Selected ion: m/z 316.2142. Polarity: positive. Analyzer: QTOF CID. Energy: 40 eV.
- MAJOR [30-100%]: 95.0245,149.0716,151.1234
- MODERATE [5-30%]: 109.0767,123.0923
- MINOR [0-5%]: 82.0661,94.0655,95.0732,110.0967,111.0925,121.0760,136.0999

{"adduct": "[M+H]+", "formula": "C17H25N5O", "smiles": "Cc1nn(C)c(C)c1CC(C)NC(=O)c1cnn(C2CCC2)c1"}
